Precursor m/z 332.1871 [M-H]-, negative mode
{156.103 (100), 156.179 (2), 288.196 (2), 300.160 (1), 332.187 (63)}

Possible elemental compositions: C19H27NO4 (+1.1 ppm), C9H25F2N7O4 (+2.3 ppm), C12H24F5N5 (-2.4 ppm); 21 CHNOPSFCl formulas within 10 ppm
Determine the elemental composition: C19H27NO4
Determine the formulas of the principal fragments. 156.103 C8H14NO2-
Structure, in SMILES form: COc1cccc(C(C)CC(=O)N2CCCCC2CCC(=O)O)c1
Instrument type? Bruker timsTOF Pro 2
Which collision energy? 20 eV
Collision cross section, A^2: 181.4
